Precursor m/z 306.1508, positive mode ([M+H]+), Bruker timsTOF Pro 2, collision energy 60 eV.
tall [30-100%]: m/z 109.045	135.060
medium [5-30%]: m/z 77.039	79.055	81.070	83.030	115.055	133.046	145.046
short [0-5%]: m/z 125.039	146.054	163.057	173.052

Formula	C17H20FNO3
Smiles	O=C1CC(Cc2ccc(F)cc2)C(=O)N1CCC1CCCO1
